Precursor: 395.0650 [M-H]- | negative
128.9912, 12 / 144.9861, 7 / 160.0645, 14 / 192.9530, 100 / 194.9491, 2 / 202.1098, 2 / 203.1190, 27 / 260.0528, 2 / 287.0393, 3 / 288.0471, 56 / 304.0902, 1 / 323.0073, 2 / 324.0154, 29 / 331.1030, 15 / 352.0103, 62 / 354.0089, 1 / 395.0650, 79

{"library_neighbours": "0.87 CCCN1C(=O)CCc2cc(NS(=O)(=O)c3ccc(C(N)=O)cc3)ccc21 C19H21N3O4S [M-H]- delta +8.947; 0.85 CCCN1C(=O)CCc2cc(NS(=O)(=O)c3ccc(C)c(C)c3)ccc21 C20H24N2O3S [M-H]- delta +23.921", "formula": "C18H18ClFN2O3S", "smiles": "CCCN1C(=O)CCc2cc(NS(=O)(=O)c3ccc(Cl)c(F)c3)ccc21", "name": "4-chloro-3-fluoro-N-(2-oxo-1-propyl-1,2,3,4-tetrahydroquinolin-6-yl)benzene-1-sulfonamide", "instrument": "Bruker timsTOF Pro 2", "collision_energy": "40 eV", "ccs": "192.0"}
